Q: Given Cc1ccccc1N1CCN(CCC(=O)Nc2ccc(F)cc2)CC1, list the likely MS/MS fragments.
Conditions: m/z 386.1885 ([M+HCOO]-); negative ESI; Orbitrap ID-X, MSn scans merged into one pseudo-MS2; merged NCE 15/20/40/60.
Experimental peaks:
42.0097=3 44.9977=27 110.0406=7 164.0510=16 282.1610=6 340.1827=100
